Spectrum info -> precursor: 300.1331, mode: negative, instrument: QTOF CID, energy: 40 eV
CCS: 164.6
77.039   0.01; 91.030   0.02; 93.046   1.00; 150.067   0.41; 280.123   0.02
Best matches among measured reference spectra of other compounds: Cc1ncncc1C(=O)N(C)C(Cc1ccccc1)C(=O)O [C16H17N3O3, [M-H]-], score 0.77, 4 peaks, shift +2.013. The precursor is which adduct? [M-H]-. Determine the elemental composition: C14H18F3N3O. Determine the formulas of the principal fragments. 150.067 C7H8N3O-, 93.046 C5H5N2-. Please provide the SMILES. CNC(=O)c1cccnc1NC1CCCC(C(F)(F)F)C1.
